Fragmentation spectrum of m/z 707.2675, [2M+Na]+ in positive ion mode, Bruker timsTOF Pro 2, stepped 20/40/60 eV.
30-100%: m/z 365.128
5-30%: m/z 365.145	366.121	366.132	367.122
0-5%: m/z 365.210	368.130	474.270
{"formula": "C19H22N2O2S"}
